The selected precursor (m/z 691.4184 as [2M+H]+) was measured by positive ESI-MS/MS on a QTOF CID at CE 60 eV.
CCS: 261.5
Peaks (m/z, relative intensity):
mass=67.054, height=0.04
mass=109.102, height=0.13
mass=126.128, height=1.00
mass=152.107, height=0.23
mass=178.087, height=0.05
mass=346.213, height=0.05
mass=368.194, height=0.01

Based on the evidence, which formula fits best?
C19H27N3O3
Write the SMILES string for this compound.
COCC(=O)Nc1cccc(CNC(=O)N2CCCC3CCCC32)c1
Record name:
N-{[3-(2-methoxyacetamido)phenyl]methyl}-octahydro-1H-cyclopenta[b]pyridine-1-carboxamide
